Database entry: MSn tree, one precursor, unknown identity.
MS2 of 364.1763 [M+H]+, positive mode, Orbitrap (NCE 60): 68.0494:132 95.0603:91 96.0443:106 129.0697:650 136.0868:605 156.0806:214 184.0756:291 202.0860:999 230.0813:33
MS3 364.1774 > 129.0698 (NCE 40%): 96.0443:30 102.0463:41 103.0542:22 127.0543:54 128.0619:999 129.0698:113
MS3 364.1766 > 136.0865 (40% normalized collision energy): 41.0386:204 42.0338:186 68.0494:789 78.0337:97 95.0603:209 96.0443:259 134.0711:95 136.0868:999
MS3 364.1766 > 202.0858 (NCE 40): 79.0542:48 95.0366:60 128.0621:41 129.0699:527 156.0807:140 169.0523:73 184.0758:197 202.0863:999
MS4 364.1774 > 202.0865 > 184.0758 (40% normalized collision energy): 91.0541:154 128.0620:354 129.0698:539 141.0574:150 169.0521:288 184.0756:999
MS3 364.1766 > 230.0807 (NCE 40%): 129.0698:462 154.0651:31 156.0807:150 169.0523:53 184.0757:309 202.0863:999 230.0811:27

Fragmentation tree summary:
C20H22N5O2+ -(C13H12N2O2)-> C7H10N3+
C20H22N5O2+ -(C9H12N)-> C11H10N4O2+
{"formula": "C20H21N5O2", "smiles": "Cc1cccc(Oc2ccc(C(=O)NC3CCc4nnc(C)n4C3)nc2)c1", "name": "N-{3-methyl-5H,6H,7H,8H-[1,2,4]triazolo[4,3-a]pyridin-6-yl}-5-(3-methylphenoxy)pyridine-2-carboxamide"}
